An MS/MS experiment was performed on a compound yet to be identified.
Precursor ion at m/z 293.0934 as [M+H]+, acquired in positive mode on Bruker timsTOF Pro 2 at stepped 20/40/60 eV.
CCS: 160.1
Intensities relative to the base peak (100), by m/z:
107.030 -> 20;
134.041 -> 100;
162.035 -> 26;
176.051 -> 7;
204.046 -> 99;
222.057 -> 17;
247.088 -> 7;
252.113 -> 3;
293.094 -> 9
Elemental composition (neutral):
C14H13FN2O4
Proposed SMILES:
Cc1oc(-c2ccccc2F)nc1C(=O)N(C)CC(=O)O
